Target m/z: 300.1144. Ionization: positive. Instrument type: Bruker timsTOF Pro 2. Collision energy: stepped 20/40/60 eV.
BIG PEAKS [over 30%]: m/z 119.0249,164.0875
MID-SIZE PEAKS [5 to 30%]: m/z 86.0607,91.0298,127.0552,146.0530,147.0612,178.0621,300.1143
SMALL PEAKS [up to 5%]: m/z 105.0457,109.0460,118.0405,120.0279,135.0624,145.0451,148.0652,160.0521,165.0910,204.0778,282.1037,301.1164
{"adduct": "[M+H]+", "neutral_mass": "299.1070", "formula": "C16H14FN3O2", "fragments": "178.0621 C8H8N3O2+; 164.0875 C10H11FN+; 147.0612 C10H8F+; 146.0530 C10H7F+; 86.0607 C4H8NO+", "diagnostic_ions": "109.0460 = fluorobenzyl", "smiles": "N#Cc1cc(C(=O)N2CC(O)CC2c2ccc(F)cc2)c[nH]1"}
